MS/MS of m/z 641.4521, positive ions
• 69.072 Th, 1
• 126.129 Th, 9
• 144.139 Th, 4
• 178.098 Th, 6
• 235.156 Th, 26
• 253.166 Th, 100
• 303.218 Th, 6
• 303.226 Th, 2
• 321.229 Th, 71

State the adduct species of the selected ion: [2M+H]+. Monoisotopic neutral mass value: 320.2212. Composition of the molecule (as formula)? C17H28N4O2. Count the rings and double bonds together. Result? 6. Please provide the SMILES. C(=O)(Nc1cnn(C(C)C2CC2)c1)N1CC(C)(C)OC(C)(C)C1. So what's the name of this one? N-[1-(1-cyclopropylethyl)-1H-pyrazol-4-yl]-2,2,6,6-tetramethylmorpholine-4-carboxamide. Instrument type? Bruker timsTOF Pro 2. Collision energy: 40 eV. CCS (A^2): 269.9.
